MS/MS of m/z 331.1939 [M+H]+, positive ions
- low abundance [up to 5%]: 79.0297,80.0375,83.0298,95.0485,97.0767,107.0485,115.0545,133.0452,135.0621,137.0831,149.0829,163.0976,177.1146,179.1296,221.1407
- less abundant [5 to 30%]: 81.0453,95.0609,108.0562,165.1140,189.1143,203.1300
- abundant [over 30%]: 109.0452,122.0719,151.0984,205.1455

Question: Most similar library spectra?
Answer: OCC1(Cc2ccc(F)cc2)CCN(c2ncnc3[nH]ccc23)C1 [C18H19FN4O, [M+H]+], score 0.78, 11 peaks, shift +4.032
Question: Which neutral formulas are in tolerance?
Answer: C20H27ClN2 (+1.1 ppm), C18H23FN4O (+3.1 ppm), C12H25F3N4O3 (-3.8 ppm), C21H22N4 (+6.6 ppm); 28 CHNOPSFCl formulas within 10 ppm
Question: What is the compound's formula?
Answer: C18H23FN4O
Question: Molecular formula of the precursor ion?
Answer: C18H24FN4O+
Question: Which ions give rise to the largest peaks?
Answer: 165.1140 C8H13N4+, 109.0452 C7H6F+, 108.0562 C5H6N3+
Question: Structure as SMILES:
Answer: CN(C)c1nccc(N2CCC(O)(Cc3cccc(F)c3)CC2)n1
Question: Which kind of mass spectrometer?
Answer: Bruker timsTOF Pro 2
Question: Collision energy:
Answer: 60 eV
Question: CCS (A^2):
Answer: 182.5
